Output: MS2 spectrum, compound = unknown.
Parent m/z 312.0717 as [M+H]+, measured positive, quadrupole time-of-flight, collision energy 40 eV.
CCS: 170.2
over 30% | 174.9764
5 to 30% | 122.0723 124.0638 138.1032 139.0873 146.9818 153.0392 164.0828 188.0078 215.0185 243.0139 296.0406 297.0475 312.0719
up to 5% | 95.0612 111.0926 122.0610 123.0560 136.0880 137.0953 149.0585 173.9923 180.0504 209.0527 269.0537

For [M+H]+ the neutral molecule weighs 312.0717 - 1.0073 = 311.0644.
formula_candidates=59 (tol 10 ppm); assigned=C14H12ClF2N3O; error=+2.3 ppm; rdbe=9
Major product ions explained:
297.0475 C13H10ClF2N3O+, loss of a methyl radical (CH3)
296.0406 C13H9ClF2N3O+, loss of CH4
174.9764 C7H2ClF2O+, loss of C7H11N3
173.9923 C7H3ClF2N+, loss of C7H10N2O
164.0828 C8H10N3O+, loss of C6H3ClF2
146.9818 C6H2ClF2+, loss of C8H11N3O
Correct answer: CC(C)c1ncc(NC(=O)c2cc(F)c(F)cc2Cl)cn1 with formula C14H12ClF2N3O
